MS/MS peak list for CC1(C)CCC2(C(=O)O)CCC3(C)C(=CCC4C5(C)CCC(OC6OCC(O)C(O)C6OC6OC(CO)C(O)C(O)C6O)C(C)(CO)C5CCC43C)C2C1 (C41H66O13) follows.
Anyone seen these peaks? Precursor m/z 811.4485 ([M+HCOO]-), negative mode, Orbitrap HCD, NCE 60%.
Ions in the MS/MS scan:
Big peaks, >30%:
59.0135 [C2H3O2-] 71.0135 [C3H3O2-] 85.0292 [C4H5O2-] 89.0241 [C3H5O3-] 101.0241 [C4H5O3-]
Mid-size peaks, 5-30%:
73.0292 [C3H5O2-] 83.0135 [C4H3O2-] 87.0086 [C3H3O3-] 95.0135 [C5H3O2-] 113.0242 [C5H5O3-] 119.0347 [C4H7O4-] 131.0347 [C5H7O4-] 423.3262 [C29H43O2-] 471.3463 [C30H47O4-] 603.3911 [C35H55O8-]
Small peaks, <5%:
55.0186 [C3H3O-] 439.3206 [C29H43O3-]
